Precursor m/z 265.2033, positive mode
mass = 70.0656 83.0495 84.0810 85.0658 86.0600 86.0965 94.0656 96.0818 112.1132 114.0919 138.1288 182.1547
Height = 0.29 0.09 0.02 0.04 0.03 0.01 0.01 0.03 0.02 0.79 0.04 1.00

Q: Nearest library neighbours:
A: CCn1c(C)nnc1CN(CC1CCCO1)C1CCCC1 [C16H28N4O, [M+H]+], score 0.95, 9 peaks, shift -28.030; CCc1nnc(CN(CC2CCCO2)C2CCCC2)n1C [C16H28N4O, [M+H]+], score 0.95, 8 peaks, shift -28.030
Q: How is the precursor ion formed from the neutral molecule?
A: [M+H]+
Q: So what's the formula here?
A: C14H24N4O
Q: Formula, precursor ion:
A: C14H25N4O+
Q: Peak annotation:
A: 182.1547 C11H20NO+, 114.0919 C6H12NO+, 85.0658 C5H9O+, 83.0495 C5H7O+, 70.0656 C4H8N+
Q: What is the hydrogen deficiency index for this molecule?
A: 5
Q: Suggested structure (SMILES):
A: Cn1cnnc1CN(CC1CCCO1)C1CCCC1
Q: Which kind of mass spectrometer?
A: Bruker timsTOF Pro 2
Q: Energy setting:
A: 40 eV
Q: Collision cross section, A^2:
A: 163.2
